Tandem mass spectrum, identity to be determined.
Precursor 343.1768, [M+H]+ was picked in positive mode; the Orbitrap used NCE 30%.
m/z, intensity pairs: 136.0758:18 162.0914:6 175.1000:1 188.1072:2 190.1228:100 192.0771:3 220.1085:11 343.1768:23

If [M+H]+ is correct, the neutral compound is 343.1768 - 1.0073 = 342.1695 Da.
5 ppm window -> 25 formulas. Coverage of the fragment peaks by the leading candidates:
C18H22N4O3 +1.0 ppm, 100%
C15H23FN4O4 -2.4 ppm, 100%
C13H23ClN8O +3.5 ppm, 100%
C12H23N8O2P +4.0 ppm, 100%
Result: C18H22N4O3 (+1.0 ppm, RDBE 10). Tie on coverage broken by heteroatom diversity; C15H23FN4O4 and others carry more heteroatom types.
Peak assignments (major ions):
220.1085 C11H14N3O2+, loss of C7H9NO
192.0771 C9H10N3O2+, loss of C9H13NO
190.1228 C12H16NO+, loss of C6H7N3O2
162.0914 C10H12NO+, loss of C8H11N3O2
136.0758 C8H10NO+, loss of C10H13N3O2
Putative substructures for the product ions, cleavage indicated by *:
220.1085 *CCC(CC*)NC(=O)c1ccc(=O)n(C)n1
190.1228 *C1CCN(c2ccccc2OC)CC1
This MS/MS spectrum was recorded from COc1ccccc1N1CCC(NC(=O)c2ccc(=O)n(C)n2)CC1, which has the formula C18H22N4O3.
